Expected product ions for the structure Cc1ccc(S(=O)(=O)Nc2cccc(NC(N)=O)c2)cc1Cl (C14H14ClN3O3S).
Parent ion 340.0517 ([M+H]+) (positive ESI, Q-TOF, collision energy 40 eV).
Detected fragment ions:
mass,rel_int
80.050,0.06
81.057,0.05
91.042,0.09
105.045,0.07
106.029,0.11
107.060,0.04
108.069,0.24
125.016,0.42
133.040,0.21
134.048,1.00
149.035,0.06
172.983,0.24
181.089,0.03
188.978,0.06
195.092,0.04
196.100,0.11
